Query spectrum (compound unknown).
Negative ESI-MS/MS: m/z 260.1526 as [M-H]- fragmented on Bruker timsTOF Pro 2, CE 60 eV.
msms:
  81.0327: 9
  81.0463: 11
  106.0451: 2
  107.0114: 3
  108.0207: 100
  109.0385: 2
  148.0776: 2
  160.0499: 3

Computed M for [M-H]-: 260.1526 + 1.0073 = 261.1599
Even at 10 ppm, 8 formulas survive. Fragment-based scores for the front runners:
C10H20FN5O2 -0.9 ppm, 18%
C11H24N3O2P -2.8 ppm, 15%
C13H19N5O +3.5 ppm, 94%
C8H19F4N5 +8.5 ppm, 78%
C10H23N5OS -9.4 ppm, 18%
Since C13H19N5O explains more fragment intensity than any rival, it was chosen (+3.5 ppm, RDBE 7).
Fragment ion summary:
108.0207 C4H2N3O-, loss of C9H16N2
107.0114 C4HN3O-, loss of C9H17N2
81.0463 C4H5N2-, loss of C9H13N3O
The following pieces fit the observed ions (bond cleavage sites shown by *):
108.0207 *C(=O)Nc1cnn(*)c1
107.0114 *C(=O)Nc1cnn(*)c1
81.0463 *n1cc(C)cn1
Structure: Cc1cnn(CC(=O)Nc2cnn(C(C)(C)C)c2)c1 (C13H19N5O).
